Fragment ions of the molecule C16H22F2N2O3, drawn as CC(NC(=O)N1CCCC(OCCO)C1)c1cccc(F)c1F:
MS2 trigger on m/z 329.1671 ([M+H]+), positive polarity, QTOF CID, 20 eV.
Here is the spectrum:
m/z: 84.0811,110.0605,127.0869,128.0710,141.0513,146.1180,158.0778,172.0971,189.1239,267.1310,329.1673
I(rel): 65,23,7,38,4,48,4,100,31,21,49
Collision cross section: 170.1
